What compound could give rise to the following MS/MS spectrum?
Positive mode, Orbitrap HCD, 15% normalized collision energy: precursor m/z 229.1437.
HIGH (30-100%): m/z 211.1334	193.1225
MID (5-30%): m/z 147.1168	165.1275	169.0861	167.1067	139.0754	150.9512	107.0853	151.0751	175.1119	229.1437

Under [M+H]+, neutral M equals 229.1437 - 1.0073 = 228.1364 Da.
2 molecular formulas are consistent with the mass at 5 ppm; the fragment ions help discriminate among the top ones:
C12H20O4 +1.2 ppm, 66%
C13H16N4 -4.7 ppm, 14%
The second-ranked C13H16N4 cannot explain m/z 211.1334, whereas C12H20O4 assigns it as C12H19O3+.
Going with C12H20O4 here - most fragments fit it, +1.2 ppm off, RDBE 3.
Here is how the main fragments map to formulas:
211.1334 C12H19O3+, loss of water (H2O)
193.1225 C12H17O2+, loss of two waters (H4O2)
169.0861 C9H13O3+, loss of C3H8O
167.1067 C10H15O2+, loss of C2H6O2
165.1275 C11H17O+, loss of CH4O3
147.1168 C11H15+, loss of CH6O4
139.0754 C8H11O2+, loss of C4H10O2
Give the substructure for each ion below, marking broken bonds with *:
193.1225 *C(C)C(*)CCCCC1=C(C)C(=O)OC1
169.0861 *C1=C(CCCCC(*)O)COC1=O
167.1067 *C(*)CCCCC1=C(C)C(=O)OC1
139.0754 *CCCC1=C(C)C(=O)OC1
Which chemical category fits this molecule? Lipids and lipid-like molecules > Fatty Acyls > Fatty alcohols
Compound: CC1=C(CCCCC(O)C(C)O)COC1=O; Formula: C12H20O4
